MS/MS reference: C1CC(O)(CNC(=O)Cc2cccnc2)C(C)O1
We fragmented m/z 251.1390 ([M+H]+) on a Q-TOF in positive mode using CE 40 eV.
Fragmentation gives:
# S over 30%
92.0496 93.0573 97.0650 120.0447
# M 5 to 30%
70.0647 96.0812 137.0722 138.0552 149.0712
